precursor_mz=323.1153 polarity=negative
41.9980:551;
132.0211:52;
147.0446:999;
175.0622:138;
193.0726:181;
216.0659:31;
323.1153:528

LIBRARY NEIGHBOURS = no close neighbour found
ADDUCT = [M-H]-
CANDIDATE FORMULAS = C9H18ClFN8O2 (+0.2 ppm), C17H16N4O3 (+1.0 ppm), C14H25FO3S2 (-1.0 ppm), C10H16N10OS (-1.1 ppm); 23 CHNOPSFCl formulas within 5 ppm
FORMULA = C17H16N4O3
GROUPS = amide; methoxy; benzene ring; furan
SMILES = n1ccnc(N2CC(NC(=O)c3cc4cccc(OC)c4o3)C2)c1
INSTRUMENT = Orbitrap ID-X
COLLISION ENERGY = NCE 20
